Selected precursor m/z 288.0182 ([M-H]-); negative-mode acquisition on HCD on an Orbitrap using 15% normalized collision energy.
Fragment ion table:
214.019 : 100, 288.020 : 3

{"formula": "C10H11NO7S", "smiles": "O=C(O)CONS(=O)(=O)c1ccc2c(c1)OCCO2"}
